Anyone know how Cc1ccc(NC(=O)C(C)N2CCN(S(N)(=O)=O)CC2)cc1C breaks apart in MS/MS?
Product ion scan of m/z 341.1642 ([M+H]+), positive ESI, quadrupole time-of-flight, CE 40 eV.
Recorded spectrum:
peaks <- data.frame(mzs = c(84.081, 111.092, 113.108, 175.055, 192.081, 194.077),
  intensities = c(6, 7, 100, 3, 47, 4))
